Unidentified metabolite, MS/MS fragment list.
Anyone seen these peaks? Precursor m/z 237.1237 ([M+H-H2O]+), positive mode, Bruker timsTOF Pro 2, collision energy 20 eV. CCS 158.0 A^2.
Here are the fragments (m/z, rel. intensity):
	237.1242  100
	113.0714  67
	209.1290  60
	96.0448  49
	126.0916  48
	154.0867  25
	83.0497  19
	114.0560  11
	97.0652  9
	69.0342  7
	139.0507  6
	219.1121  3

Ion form [M+H-H2O]+; neutral M computed as 237.1237 + 17.0033 = 254.1270.
Accurate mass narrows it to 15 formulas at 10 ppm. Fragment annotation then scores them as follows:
C12H18N2O4 +1.3 ppm, 95%
C9H19FN2O5 -3.2 ppm, 49%
C7H19ClN6O2 +4.7 ppm, 72%
C11H21F2O2P +8.9 ppm, 12%
Fragments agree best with C12H18N2O4, which has 5 rings plus double bonds and a +1.3 ppm error.
Observed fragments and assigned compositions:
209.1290 C11H17N2O2+, loss of carbon monoxide (CO)
154.0867 C8H12NO2+, loss of C4H5NO
126.0916 C7H12NO+, loss of C5H5NO2
114.0560 C5H8NO2+, loss of C7H9NO
113.0714 C5H9N2O+, loss of C7H8O2
97.0652 C6H9O+, loss of C6H8N2O2
96.0448 C5H6NO+, loss of C7H11NO2
83.0497 C5H7O+, loss of C7H10N2O2
69.0342 C4H5O+, loss of C8H12N2O2
Portions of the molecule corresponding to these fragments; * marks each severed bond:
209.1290 *CC(C)(C)CC(=O)NCc1nocc1C
154.0867 *CNC(=O)CC(C)(C)CC(*)=O
126.0916 *CNC(=O)CC(C)(C)C*
113.0714 *NCc1nocc1C
Solution: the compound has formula C12H18N2O4 and SMILES Cc1conc1CNC(=O)CC(C)(C)CC(=O)O.
